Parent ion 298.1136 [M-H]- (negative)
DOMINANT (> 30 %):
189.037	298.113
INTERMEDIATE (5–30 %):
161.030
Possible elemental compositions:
C15H17N5S (+1.4 ppm), C10H23FN3O2PS (-8.0 ppm), C17H15F2N3 (-8.4 ppm); 30 CHNOPSFCl formulas within 10 ppm
Give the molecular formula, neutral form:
C15H17N5S
Give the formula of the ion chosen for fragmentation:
C15H16N5S-
Top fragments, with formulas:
189.037 C9H7N3S-
Moieties:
thioether; benzene ring; imidazole
SMILES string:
CCn1ccnc1CSc1nnc(-c2ccc(C)cc2)[nH]1
Instrument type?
Bruker timsTOF Pro 2
Energy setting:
20/40/60 eV combined
Collision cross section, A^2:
174.5
